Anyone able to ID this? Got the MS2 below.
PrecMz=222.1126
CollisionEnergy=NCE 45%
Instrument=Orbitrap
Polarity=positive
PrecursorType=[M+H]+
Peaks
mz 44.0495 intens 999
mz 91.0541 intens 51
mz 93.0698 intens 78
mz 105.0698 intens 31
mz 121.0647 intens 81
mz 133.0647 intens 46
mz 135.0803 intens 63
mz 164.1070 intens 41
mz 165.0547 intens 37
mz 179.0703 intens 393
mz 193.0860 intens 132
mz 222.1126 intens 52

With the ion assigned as [M+H]+, the free molecule has mass 222.1126 - 1.0073 = 221.1053.
At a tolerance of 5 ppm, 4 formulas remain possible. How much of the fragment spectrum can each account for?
C12H15NO3 +0.6 ppm, 100%
C10H17F2NS +1.6 ppm, 84%
C7H16ClN5O +4.5 ppm, 51%
Result: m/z 121.0647 explained (C8H9O+, C12H15NO3); not explained (C10H17F2NS).
Result: C12H15NO3 explains the most MS/MS signal at +0.6 ppm, RDBE 6.
With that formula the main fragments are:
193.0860 C11H13O3+, loss of CH3N
179.0703 C10H11O3+, loss of C2H5N
135.0803 C9H11O+, loss of C3H5NO2
121.0647 C8H9O+, loss of C4H7NO2
93.0698 C7H9+, loss of C5H7NO3
91.0541 C7H7+, loss of C5H9NO3; benzyl/tropylium
44.0495 C2H6N+, loss of C10H10O3
Rough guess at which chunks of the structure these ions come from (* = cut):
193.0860 *CCc1cc2c(c(OC)c1C*)OCO2
NP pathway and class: Alkaloids / Tyrosine alkaloids
Anyone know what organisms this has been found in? Corydalis ophiocarpa, Corydalis ochotensis, Corydalis heterocarpa
The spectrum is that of Hydrocotarnine, C12H15NO3, SMILES COc1c2c(cc3c1OCO3)CCN(C)C2.
